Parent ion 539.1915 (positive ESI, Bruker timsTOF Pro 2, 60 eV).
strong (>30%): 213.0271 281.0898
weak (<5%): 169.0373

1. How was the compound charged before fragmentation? [2M+Na]+
2. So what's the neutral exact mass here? 258.1004
3. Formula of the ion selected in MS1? C28H28N4NaO6+
4. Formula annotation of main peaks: 281.0898 C14H14N2NaO3+, 213.0271 C9H6N2NaO3+
5. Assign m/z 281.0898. C14H14N2NaO3+
6. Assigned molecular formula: C14H14N2O3
7. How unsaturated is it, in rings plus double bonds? 9
8. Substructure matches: ester, pyridine, pyrimidine
9. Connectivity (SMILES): O=C(OCC1CCC1)c1cnc2ccccn2c1=O
